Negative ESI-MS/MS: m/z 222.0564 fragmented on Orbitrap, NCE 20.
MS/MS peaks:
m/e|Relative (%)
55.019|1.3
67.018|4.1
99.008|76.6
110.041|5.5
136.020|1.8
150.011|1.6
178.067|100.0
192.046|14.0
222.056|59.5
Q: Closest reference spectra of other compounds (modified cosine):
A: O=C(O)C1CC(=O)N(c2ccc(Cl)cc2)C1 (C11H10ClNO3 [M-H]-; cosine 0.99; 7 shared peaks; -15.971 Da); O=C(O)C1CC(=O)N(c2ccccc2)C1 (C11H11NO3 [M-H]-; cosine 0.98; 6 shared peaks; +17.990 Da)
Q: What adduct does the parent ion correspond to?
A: [M-H]-
Q: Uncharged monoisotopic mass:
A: 223.0645
Q: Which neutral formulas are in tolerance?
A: C6H11ClFN5O (+0.3 ppm), C5H11FN5O2P (+1.1 ppm), C7H9N7S (-1.5 ppm), C14H9NO2 (+1.6 ppm), C11H10FNO3 (-3.6 ppm); 8 CHNOPSFCl formulas within 5 ppm
Q: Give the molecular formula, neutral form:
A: C11H10FNO3
Q: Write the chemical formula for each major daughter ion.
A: 192.046 C10H7FNO2-, 178.067 C10H9FNO-, 110.041 C6H5FN-, 99.008 C4H3O3-, 67.018 C4H3O-
Q: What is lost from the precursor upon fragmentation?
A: CH2O (formaldehyde) to 192.046; CO2 (carbon dioxide) to 178.067
Q: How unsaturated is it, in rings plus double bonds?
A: 7
Q: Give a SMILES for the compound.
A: c1cc(N2CC(C(=O)O)CC2=O)ccc1F
